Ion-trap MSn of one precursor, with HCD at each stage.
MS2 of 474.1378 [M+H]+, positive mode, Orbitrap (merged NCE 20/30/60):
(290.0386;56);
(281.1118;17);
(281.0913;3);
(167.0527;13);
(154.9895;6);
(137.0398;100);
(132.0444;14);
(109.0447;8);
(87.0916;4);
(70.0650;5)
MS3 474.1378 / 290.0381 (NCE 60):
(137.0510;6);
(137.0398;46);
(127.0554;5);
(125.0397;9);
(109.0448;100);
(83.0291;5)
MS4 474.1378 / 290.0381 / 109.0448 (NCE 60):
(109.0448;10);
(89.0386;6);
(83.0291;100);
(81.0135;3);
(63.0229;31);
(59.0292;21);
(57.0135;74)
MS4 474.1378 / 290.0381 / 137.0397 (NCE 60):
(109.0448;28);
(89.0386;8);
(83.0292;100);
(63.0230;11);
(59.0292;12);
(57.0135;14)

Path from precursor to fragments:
C27H22ClFN3O2+, minus C12H12N2 gives C15H10ClFNO2+, minus C8H4ClNO2 gives C7H6F+
C27H22ClFN3O2+, minus C12H12N2 gives C15H10ClFNO2+, minus C7H4ClNO gives C8H6FO+
Write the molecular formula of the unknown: C27H21ClFN3O2. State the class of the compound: Benzenoids > Benzene and substituted derivatives > Anilides. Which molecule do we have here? Lixivaptan. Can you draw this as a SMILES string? c1c(F)ccc(C)c1C(=O)Nc1ccc(C(=O)N2Cc3cccn3Cc3ccccc32)c(Cl)c1.
